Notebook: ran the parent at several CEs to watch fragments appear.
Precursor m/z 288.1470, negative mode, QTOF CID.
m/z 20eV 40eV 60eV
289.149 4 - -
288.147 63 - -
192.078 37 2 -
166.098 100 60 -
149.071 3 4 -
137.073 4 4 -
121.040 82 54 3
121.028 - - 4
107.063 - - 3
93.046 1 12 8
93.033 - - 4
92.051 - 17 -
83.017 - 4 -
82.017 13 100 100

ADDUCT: [M-H]-
FRAGMENTS: 192.078 C9H10N3O2-; 166.098 C8H12N3O-; 121.040 C6H5N2O-; 93.046 C5H5N2-; 92.051 C6H6N-
FORMULA: C14H19N5O2
SMILES: Cn1nccc1CC(=O)NC1CCCC1Oc1cn[nH]c1
